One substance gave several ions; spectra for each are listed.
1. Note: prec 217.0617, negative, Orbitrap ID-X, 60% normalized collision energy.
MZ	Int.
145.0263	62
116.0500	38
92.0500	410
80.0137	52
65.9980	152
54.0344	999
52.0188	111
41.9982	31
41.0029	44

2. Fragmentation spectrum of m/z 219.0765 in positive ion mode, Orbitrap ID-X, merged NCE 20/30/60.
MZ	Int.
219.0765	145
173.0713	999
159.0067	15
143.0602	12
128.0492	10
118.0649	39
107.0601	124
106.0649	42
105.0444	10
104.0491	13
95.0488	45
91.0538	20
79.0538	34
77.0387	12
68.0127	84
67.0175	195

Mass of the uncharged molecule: 218.0690 from 217.0617 as [M-H]-; 218.0692 from 219.0765 as [M+H]+.
Identify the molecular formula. C11H10N2O3
Fragment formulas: from the [M+H]+ precursor, 173.0713 C10H9N2O+; 118.0649 C8H8N+; 106.0649 C7H8N+; 68.0127 C3H2NO+; 67.0175 C4H3O+
Resolved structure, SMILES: O=C(O)CC1=NN(c2ccccc2)C(=O)C1
